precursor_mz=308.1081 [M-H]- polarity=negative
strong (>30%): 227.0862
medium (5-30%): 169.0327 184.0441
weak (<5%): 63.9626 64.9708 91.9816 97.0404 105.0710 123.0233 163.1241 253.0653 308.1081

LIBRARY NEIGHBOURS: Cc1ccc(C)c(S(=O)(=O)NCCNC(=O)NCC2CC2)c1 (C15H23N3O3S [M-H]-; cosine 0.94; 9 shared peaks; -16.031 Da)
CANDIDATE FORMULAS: C22H15NO (0.0 ppm), C14H19N3O3S (+2.1 ppm), C12H21FNO5P (+4.0 ppm), C8H20N7O2PS (+5.5 ppm); 37 CHNOPSFCl formulas within 10 ppm
FORMULA: C14H19N3O3S
GROUPS: sulfonamide, urea, benzene ring, alkyne
SMILES: c1cc(C)cc(S(=O)(=O)NCCNC(=O)NCC#C)c1C
INSTRUMENT: Bruker timsTOF Pro 2
COLLISION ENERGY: stepped 20/40/60 eV
CCS: 172.7
